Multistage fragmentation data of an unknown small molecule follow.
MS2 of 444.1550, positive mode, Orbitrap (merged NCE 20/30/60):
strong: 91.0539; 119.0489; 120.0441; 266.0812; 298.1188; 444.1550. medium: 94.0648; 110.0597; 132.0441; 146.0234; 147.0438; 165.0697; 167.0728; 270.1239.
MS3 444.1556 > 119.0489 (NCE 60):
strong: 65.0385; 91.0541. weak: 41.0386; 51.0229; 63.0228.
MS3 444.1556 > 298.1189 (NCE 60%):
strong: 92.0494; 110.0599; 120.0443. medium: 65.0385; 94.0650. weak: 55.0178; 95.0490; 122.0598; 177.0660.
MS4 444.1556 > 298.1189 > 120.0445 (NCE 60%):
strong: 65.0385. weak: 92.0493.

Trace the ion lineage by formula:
C25H22N3O5+ -(C17H15N3O4)-> C8H7O+
C25H22N3O5+ -(C9H6O2)-> C16H16N3O3+ -(C9H10N2O2)-> C7H6NO+
Q: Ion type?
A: [M+H]+
Q: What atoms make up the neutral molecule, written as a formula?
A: C25H21N3O5
Q: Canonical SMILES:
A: CC1Oc2ccc(NC(=O)c3cccc(NC(=O)C4Cc5ccccc5O4)c3)cc2NC1=O
